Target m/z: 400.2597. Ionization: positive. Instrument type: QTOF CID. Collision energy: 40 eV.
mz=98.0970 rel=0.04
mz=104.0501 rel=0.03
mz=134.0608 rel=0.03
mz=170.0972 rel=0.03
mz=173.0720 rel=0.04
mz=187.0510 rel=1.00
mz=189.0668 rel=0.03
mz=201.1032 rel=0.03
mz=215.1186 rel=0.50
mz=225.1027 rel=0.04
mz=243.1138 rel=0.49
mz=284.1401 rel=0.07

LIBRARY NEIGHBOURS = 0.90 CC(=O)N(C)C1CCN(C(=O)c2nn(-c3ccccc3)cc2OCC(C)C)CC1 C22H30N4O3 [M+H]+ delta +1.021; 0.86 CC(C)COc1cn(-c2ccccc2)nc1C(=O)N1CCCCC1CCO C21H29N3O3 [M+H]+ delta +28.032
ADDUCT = [M+H]+
NEUTRAL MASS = 399.2522
FORMULA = C23H33N3O3
FRAGMENTS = 243.1138 C14H15N2O2+, 215.1186 C13H15N2O+, 187.0510 C10H7N2O2+
GROUPS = amide; benzene ring; pyrazole
SMILES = CCCOC1CCCN(C(=O)c2nn(-c3ccccc3)cc2OCC(C)C)CC1
